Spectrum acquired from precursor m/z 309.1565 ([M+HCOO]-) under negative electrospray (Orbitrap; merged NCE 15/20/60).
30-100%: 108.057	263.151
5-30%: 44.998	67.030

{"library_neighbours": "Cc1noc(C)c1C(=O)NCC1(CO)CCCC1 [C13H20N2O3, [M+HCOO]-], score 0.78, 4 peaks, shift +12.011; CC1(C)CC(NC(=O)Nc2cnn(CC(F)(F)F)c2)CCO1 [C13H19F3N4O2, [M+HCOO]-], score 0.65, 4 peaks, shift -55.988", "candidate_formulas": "C13H28OS2 (+0.5 ppm), C13H20N4O2 (-1.2 ppm), C8H21ClN8 (+2.0 ppm), C12H24O6 (+3.8 ppm)", "formula": "C13H20N4O2", "smiles": "Cc1nccc(NC(=O)NC(C)C2CCOCC2)n1"}
